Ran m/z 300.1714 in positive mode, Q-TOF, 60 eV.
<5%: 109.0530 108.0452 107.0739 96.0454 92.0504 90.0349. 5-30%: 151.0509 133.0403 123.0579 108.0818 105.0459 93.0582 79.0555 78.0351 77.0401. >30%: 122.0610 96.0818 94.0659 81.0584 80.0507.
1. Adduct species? [M+H]+
2. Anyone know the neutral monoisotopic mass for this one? 299.1634
3. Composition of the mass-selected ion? C17H22N3O2+
4. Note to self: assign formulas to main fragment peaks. 122.0610 C7H8NO+, 96.0818 C6H10N+, 94.0659 C6H8N+, 81.0584 C5H7N+, 80.0507 C5H6N+
5. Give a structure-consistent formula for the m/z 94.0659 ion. C6H8N+
6. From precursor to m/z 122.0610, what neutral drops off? C10H14N2O
7. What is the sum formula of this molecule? C17H21N3O2
8. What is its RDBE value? 9
9. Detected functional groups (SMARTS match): amide, pyridine
10. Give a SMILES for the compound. Cc1ccn(C)c1C(=O)NCc1ccnc(OCC2CC2)c1
